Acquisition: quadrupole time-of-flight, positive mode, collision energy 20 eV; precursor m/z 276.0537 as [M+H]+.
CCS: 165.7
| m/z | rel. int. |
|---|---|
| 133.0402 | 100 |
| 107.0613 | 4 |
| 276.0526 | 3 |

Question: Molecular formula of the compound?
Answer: C13H10ClN3O2
Question: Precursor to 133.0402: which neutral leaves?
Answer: C6H6ClNO
Question: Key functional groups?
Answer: amide; phenol; nitrile; benzene ring; aryl chloride
Question: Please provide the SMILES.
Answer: Cn1cc(C#N)cc1C(=O)Nc1ccc(Cl)cc1O
Question: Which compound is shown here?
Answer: N-(4-chloro-2-hydroxyphenyl)-4-cyano-1-methyl-1H-pyrrole-2-carboxamide
